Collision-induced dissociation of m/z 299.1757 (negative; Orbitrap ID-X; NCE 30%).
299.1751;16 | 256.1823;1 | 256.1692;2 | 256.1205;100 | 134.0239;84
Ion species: [M-H]-. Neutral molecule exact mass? 300.1838. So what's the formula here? C18H24N2O2. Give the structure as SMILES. CC(C)Oc1ccc(NC(=O)C(C(C)C)n2cccc2)cc1.
